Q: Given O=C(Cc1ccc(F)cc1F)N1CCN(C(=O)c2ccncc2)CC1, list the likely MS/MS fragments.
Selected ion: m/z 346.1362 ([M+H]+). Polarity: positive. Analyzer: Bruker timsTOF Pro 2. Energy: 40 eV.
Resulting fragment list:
80.0494 86 C5H6N+
106.0290 46 C6H4NO+
121.0764 43 C7H9N2+
124.0394 40 C6H6NO2+
127.0359 71 C7H5F2+
149.0712 100 C8H9N2O+
192.1139 43
346.1370 94 C18H18F2N3O2+
Ion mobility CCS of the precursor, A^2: 177.7
